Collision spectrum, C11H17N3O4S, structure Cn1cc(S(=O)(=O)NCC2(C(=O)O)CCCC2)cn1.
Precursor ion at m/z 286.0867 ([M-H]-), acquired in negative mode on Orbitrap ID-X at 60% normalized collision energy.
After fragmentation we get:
strong (>30%): 77.9649 81.0452
medium (5-30%): 160.0180
weak (<5%): 78.9728
